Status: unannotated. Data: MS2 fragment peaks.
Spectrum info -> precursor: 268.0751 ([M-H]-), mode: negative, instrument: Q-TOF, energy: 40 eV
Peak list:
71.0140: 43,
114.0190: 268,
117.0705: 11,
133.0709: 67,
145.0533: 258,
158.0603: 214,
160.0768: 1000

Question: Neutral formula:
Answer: C13H16ClNO3
Question: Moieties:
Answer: carboxylic acid, amide, benzene ring, aryl chloride
Question: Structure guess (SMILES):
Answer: C(=O)(O)C(C)NC(=O)C(C)(C)c1ccccc1Cl
